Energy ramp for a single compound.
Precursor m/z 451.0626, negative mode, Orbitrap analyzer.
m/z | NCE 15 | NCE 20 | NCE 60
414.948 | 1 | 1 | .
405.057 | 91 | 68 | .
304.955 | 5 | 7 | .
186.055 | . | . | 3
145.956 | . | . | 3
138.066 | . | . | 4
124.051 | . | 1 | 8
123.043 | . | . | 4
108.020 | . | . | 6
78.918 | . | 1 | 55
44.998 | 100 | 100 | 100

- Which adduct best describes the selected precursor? [M+HCOO]-
- Which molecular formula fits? C17H19BrN4O3
- Which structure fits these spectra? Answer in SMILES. COc1ccc(Br)c(C(=O)N2CCC(n3cc(NC(C)=O)cn3)C2)c1
- Which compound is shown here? N-{1-[1-(2-bromo-5-methoxybenzoyl)pyrrolidin-3-yl]-1H-pyrazol-4-yl}acetamide
